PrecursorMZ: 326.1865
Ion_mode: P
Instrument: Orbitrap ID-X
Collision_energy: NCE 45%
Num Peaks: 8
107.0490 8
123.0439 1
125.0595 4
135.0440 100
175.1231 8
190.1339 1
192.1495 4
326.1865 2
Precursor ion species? [M+H]+
Neutral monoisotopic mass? 325.1790
The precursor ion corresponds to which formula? C19H24N3O2+
Annotate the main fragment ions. 175.1231 C11H15N2+; 135.0440 C8H7O2+; 107.0490 C7H7O+
Determine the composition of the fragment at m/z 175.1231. C11H15N2+
How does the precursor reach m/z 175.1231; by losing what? C8H9NO2
From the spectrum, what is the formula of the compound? C19H23N3O2
Unsaturation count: 10
Functional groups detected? amide, phenol, benzene ring, piperidine, imidazole
Molecular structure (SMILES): Cc1ccc(O)cc1C(=O)N1CCCC2c3ncn(C)c3CCC21
